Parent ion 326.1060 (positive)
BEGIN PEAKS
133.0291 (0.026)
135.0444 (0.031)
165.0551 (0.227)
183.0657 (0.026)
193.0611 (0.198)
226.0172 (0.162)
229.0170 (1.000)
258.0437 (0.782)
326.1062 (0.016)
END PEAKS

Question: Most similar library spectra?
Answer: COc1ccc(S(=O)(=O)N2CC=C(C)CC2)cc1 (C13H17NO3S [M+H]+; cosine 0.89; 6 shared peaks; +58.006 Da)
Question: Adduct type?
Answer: [M+H]+
Question: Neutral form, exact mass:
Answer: 325.0984
Question: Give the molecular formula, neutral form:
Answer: C15H19NO5S
Question: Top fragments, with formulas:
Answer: 258.0437 C10H12NO5S+; 229.0170 C9H9O5S+; 165.0551 C9H9O3+
Question: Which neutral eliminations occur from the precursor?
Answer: C5H8 (isoprene (C5H8)) to 258.0437
Question: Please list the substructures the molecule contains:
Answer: carboxylic acid, methoxy, sulfonamide, benzene ring
Question: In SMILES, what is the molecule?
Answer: C1CN(S(=O)(=O)c2cc(COC)cc(C(=O)O)c2)CC=C1C
Question: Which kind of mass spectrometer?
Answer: Bruker timsTOF Pro 2
Question: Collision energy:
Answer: 20 eV
Question: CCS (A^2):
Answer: 246.4
